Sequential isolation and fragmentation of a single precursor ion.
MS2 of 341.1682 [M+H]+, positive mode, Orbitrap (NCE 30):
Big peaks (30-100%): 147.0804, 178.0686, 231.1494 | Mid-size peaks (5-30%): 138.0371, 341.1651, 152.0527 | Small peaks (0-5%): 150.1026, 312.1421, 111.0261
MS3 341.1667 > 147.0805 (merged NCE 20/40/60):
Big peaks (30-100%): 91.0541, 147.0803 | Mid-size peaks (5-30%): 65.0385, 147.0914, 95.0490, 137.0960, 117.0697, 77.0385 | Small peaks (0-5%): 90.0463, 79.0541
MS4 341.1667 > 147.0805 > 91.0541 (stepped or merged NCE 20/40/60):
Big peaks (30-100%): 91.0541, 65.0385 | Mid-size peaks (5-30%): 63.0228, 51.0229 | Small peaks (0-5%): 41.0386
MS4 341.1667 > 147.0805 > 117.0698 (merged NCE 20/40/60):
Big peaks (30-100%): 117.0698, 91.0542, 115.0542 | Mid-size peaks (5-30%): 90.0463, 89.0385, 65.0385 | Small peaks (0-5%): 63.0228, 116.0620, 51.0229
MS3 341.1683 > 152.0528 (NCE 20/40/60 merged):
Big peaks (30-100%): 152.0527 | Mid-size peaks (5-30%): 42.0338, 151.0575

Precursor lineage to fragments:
C20H25N2OS+ -(C10H14N2S)-> C10H11O+ -(C3H4O)-> C7H7+
C20H25N2OS+ -(C10H14N2S)-> C10H11O+ -(CH2O)-> C9H9+
C20H25N2OS+ -(C12H15NO)-> C8H10NS+
Question: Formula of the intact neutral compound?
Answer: C20H24N2OS
Question: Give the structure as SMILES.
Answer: CCCc1ccc(C(=O)N2CC(N3CCc4sccc4C3)C2)cc1
